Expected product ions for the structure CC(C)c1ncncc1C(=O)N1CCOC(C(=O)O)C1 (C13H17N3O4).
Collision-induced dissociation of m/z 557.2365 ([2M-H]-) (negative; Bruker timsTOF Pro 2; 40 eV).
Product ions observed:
mz_array: [278.115,234.125,165.068]
intensity_array: [100,12,2]
ann: ["C13H16N3O4-","C12H16N3O2-",null]
